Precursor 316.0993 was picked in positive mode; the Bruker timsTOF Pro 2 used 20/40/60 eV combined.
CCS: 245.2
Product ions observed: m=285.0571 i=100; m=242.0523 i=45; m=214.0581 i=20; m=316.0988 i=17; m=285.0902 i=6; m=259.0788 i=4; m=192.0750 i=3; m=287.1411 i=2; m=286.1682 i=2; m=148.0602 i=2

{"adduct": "[M+Na]+", "formula": "C10H14F3N5O2", "smiles": "CNC(=O)NC(=O)C(C)Nc1ccn(CC(F)(F)F)n1"}
